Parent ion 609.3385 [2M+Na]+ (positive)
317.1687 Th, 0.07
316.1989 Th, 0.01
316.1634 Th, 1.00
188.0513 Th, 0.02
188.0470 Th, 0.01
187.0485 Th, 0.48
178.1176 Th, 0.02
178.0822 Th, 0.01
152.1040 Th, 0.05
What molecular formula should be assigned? C15H23N3O3
Key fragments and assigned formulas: 316.1634 C15H23N3NaO3+; 187.0485 C8H8N2NaO2+; 152.1040 C7H15NNaO+
Inferred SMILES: c1cc(C)c(NC(=O)NC(CC)C2CCCO2)c(=O)n1C
Title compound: 1-(1,4-dimethyl-2-oxo-1,2-dihydropyridin-3-yl)-3-[1-(oxolan-2-yl)propyl]urea
Which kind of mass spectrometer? Bruker timsTOF Pro 2
Energy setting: 40 eV
CCS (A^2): 237.4
